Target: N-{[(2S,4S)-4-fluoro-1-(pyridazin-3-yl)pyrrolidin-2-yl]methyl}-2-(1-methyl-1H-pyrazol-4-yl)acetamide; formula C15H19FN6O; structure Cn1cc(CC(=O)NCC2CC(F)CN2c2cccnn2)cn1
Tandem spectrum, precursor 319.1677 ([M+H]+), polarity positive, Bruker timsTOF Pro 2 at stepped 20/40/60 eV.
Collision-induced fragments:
**MINOR** 82.066 [C5H8N+]	96.058	132.058
**MODERATE** 95.061 [C5H7N2+]	197.120 [C9H14FN4+]	299.163 [C15H19N6O+]
**MAJOR** 160.088	180.094 [C9H11FN3+]	319.168 [C15H20FN6O+]
Collision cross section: 173.8
